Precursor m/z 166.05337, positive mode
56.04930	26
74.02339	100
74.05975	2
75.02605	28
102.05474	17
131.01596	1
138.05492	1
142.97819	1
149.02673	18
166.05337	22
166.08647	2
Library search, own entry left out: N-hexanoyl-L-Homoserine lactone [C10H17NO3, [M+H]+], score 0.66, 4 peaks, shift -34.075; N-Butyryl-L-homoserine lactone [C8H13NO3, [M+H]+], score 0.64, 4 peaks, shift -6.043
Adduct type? [M+H]+
Chemical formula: C5H11NO3S
What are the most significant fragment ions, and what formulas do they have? 75.02605 C3H7S+; 74.02339 C2H4NO2+; 56.04930 C3H6N+
Structure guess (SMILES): C[S+]([O-])CCC(N)C(=O)O
MS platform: Orbitrap ID-X
CE: 15% (normalized)
